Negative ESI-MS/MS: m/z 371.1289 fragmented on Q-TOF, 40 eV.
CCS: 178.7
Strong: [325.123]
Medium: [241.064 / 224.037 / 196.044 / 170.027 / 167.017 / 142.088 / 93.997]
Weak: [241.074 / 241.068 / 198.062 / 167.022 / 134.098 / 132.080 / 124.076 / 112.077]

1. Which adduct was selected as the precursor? [M+HCOO]-
2. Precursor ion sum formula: C16H23N2O6S-
3. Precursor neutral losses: CH2O2 (formic acid from the adduct) to 325.123
4. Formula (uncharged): C15H22N2O4S
5. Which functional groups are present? amide, sulfonamide, benzene ring
6. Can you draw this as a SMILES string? CNS(=O)(=O)c1ccc(CCC(=O)NCC2CCOC2)cc1
